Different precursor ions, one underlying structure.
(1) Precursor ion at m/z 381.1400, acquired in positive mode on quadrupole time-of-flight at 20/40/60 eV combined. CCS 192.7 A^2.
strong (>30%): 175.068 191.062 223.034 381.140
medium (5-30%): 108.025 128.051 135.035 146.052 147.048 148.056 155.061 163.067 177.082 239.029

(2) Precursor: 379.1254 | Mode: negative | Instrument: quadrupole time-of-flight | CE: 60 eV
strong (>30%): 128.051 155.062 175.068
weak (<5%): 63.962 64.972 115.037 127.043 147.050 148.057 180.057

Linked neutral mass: 380.1327 from 381.1400 as [M+H]+, 380.1327 from 379.1254 as [M-H]-
State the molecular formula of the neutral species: C17H21FN4O3S. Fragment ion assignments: from the [M+H]+ precursor, 239.029 C10H8FN2O2S+, 223.034 C10H8FN2OS+, 177.082 C10H10FN2+, 175.068 C10H8FN2+, 163.067 C9H8FN2+. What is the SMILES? O=S(=O)(NC1CCN(C(C)C)C1=O)c1ccc(-n2cc(C)cn2)c(F)c1. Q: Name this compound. 3-fluoro-4-(4-methyl-1H-pyrazol-1-yl)-N-[2-oxo-1-(propan-2-yl)pyrrolidin-3-yl]benzene-1-sulfonamide.
